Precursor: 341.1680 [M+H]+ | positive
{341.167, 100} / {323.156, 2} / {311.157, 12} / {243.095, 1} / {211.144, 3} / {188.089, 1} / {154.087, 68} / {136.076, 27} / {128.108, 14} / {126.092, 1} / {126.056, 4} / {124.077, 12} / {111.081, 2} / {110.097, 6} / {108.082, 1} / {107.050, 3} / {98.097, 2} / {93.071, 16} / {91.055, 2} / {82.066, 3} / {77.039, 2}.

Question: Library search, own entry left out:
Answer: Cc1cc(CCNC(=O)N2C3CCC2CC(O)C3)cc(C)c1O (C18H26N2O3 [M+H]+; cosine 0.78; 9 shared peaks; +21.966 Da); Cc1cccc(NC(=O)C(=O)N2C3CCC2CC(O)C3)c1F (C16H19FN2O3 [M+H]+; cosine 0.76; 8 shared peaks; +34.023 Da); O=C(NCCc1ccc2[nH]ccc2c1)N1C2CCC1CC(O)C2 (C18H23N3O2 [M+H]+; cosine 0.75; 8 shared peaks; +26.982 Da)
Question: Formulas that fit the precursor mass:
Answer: C17H22F2N2O3 (+2.6 ppm), C21H25O2P (+4.4 ppm), C11H23F2N6O2P (+5.6 ppm), C10H19F3N8O2 (+7.1 ppm); 45 CHNOPSFCl formulas within 10 ppm
Question: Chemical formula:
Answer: C17H22F2N2O3
Question: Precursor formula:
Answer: C17H23F2N2O3+
Question: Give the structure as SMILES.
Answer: CC(COc1ccc(F)cc1F)NC(=O)N1CCC2(CCO2)CC1
Question: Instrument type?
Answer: Bruker timsTOF Pro 2
Question: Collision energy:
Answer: 20 eV
Question: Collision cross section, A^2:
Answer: 180.4
